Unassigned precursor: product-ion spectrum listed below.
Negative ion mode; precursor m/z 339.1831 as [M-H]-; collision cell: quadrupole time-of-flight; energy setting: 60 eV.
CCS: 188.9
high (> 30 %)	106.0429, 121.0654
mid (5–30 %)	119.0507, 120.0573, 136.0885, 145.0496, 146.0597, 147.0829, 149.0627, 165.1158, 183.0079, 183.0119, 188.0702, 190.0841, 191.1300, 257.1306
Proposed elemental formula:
C19H24N4O2
What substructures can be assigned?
amide, phenol, benzene ring, piperidine
Give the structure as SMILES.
c1(O)ccc(CC)cc1C(=O)N1CCC(c2nnc3n2CCC3)CC1
Can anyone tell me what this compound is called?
4-ethyl-2-(4-{5H,6H,7H-pyrrolo[2,1-c][1,2,4]triazol-3-yl}piperidine-1-carbonyl)phenol
